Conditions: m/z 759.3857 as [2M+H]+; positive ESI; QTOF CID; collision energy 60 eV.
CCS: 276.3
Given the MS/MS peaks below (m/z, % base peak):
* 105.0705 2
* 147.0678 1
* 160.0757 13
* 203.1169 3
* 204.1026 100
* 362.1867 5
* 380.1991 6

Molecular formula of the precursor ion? C44H51N6O6+
Exercise: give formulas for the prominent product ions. 362.1867 C22H24N3O2+, 204.1026 C12H14NO2+, 160.0757 C10H10NO+
Fragment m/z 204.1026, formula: C12H14NO2+
Based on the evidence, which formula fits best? C22H25N3O3
Top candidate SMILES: c1(C(=O)N(CC)CC)ccc(C(=O)NC2CCN(c3ccccc3)C2=O)cc1
